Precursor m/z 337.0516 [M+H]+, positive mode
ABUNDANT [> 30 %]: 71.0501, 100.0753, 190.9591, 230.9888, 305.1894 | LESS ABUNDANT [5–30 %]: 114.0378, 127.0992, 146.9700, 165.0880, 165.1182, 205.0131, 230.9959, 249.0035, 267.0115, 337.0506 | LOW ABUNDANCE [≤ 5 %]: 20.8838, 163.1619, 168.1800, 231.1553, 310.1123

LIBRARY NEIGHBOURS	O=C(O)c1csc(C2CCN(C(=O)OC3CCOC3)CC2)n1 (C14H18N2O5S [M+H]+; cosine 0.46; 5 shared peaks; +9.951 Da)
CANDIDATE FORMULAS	C11H16N2O6S2 (-1.9 ppm), C11H14ClFN4O3S (-4.7 ppm), C13H14ClFO7 (+9.3 ppm); 118 CHNOPSFCl formulas within 10 ppm
FORMULA	C11H16N2O6S2
FRAGMENTS	267.0115 C7H11N2O5S2+; 230.9888 C7H7N2O3S2+; 190.9591 C4H3N2O3S2+; 100.0753 C5H10NO+; 71.0501 C4H7O+
SMILES	OC(=O)c1nscc1S(=O)(=O)NC(C)COC1CCOC1
INSTRUMENT	Bruker timsTOF Pro 2
COLLISION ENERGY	20 eV
CCS	163.8
